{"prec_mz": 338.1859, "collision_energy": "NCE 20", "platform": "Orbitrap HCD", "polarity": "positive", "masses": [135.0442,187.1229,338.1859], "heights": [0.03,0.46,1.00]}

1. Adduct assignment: [M+H]+
2. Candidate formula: C20H23N3O2
3. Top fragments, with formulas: 187.1229 C12H15N2+; 135.0442 C8H7O2+
4. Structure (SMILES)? CCCn1c(CCNC(=O)c2ccccc2OC)nc2ccccc21
